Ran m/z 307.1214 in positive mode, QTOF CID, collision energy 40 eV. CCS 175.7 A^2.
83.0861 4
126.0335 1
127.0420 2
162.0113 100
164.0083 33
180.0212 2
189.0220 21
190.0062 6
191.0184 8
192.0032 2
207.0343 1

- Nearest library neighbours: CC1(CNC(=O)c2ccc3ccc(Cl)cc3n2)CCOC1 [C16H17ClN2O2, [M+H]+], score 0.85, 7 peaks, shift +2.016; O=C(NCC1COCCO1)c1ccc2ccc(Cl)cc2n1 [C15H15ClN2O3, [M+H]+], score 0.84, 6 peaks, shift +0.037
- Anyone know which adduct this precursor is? [M+H]+
- Neutral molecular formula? C16H19ClN2O2
- Functional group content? amide; alcohol; benzene ring; pyridine; aryl chloride
- Which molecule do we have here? 4-chloro-N-(1-hydroxy-4-methylpentan-2-yl)quinoline-2-carboxamide
- Can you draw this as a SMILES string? O=C(NC(CO)CC(C)C)c1cc(Cl)c2ccccc2n1
